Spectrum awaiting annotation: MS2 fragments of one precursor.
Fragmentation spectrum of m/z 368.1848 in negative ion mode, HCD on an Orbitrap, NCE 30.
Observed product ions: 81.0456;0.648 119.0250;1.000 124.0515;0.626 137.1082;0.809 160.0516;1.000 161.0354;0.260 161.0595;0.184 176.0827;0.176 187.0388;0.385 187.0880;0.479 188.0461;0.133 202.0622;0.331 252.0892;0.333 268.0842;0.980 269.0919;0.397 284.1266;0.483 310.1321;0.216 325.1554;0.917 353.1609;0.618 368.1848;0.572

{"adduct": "[M-H]-", "formula": "C18H23N7O2", "groups": "amide; methoxy; benzene ring; pyrazole", "smiles": "COc1ccc(NC(=O)c2cnn(C(C)(C)C)c2C)cc1-n1nnnc1C"}
